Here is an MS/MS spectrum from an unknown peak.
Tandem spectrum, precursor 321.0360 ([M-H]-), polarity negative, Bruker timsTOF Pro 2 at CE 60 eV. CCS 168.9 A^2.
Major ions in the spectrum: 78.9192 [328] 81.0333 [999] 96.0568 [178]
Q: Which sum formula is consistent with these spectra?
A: C13H15BrN4O
Q: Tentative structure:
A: Cc1cc(Br)ccc1C(=O)NCCc1nncn1C
Q: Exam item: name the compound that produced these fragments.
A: 4-bromo-2-methyl-N-[2-(4-methyl-4H-1,2,4-triazol-3-yl)ethyl]benzamide
